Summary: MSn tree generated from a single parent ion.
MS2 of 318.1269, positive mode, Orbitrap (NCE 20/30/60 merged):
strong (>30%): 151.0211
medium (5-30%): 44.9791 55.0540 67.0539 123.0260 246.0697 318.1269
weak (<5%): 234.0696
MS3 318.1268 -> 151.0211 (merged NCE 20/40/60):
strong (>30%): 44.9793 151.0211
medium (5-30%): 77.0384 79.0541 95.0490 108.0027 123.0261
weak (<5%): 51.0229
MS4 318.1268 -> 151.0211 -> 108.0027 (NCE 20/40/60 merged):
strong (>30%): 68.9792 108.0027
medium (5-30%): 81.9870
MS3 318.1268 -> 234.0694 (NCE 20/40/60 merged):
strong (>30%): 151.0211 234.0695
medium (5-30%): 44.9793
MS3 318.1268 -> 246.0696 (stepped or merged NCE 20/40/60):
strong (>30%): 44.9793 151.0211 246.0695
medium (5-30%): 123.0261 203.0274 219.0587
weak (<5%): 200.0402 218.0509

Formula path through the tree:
C16H20N3O2S+ -(C8H13N3O)-> C8H7OS+ -(C2H3O)-> C6H4S+
C16H20N3O2S+ -(C5H8O)-> C11H12N3OS+
C16H20N3O2S+ -(C4H8O)-> C12H12N3OS+
Adduct	[M+H]+
Formula	C16H19N3O2S
Smiles	CSc1ccccc1C(=O)Nc1cnn(C2CCOCC2)c1
